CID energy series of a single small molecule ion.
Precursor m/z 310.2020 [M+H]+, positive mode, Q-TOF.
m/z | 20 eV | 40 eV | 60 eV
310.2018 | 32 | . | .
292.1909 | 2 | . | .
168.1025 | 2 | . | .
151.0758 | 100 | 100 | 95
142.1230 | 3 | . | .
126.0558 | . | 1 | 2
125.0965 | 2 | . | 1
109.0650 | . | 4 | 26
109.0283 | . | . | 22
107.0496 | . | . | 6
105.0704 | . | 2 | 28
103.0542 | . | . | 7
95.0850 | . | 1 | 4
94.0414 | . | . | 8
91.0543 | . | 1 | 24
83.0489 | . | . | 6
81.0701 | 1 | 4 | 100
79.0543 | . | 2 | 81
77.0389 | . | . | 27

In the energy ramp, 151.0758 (C9H11O2+) starts as the base peak and 81.0701 (C6H9+) ends as it.
Fragments	151.0758 C9H11O2+, 109.0650 C7H9O+, 109.0283 C6H5O2+, 105.0704 C8H9+, 91.0543 C7H7+, 81.0701 C6H9+, 79.0543 C6H7+, 77.0389 C6H5+
Formula	C17H27NO4
Smiles	Cc1oc(C(C)C)cc1C(=O)NC(CCO)C1CCOCC1
Name	N-[3-hydroxy-1-(oxan-4-yl)propyl]-2-methyl-5-(propan-2-yl)furan-3-carboxamide
